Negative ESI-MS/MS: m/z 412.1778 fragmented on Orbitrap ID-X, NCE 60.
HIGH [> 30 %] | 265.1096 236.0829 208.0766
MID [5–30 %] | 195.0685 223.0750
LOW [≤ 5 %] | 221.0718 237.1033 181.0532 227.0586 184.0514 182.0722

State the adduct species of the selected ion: [M-H]-. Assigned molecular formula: C24H23N5O2. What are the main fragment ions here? 265.1096 C15H13N4O-, 237.1033 C15H13N2O-, 236.0829 C14H10N3O-, 223.0750 C13H9N3O-, 221.0718 C14H9N2O-. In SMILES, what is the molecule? CCc1cccc(NC(=O)N2CCc3nc4cc(-c5ccccc5)[nH]n4c(=O)c3C2)c1. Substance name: N-(3-ethylphenyl)-9-oxo-2-phenyl-1,5,6,9-tetrahydropyrazolo[1,5-a]pyrido[4,3-d]pyrimidine-7(8H)-carboxamide.
